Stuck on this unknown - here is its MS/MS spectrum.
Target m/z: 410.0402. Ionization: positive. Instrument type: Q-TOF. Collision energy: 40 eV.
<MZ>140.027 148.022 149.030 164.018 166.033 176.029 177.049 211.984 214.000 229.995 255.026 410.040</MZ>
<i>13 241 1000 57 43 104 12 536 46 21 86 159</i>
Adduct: [M+H]+
Formula: C17H16ClN3O3S2
Groups: amide, sulfonamide, benzene ring, thiazole, aryl chloride
Name: N-(3-chlorophenyl)-2-(N-methyl-2-methyl-1,3-benzothiazole-6-sulfonamido)acetamide
Smiles: Cc1nc2ccc(S(=O)(=O)N(C)CC(=O)Nc3cccc(Cl)c3)cc2s1
